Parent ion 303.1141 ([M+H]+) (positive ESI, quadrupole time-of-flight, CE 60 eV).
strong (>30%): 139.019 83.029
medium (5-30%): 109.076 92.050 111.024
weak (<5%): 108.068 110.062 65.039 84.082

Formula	C16H15FN2O3
Fragments	139.019 C7H4FO2+; 111.024 C6H4FO+; 109.076 C6H9N2+; 92.050 C6H6N+; 83.029 C5H4F+
Groups	amide; phenol; benzene ring; aryl fluoride
Smiles	CCC(=O)Nc1cccc(NC(=O)c2ccc(O)cc2F)c1
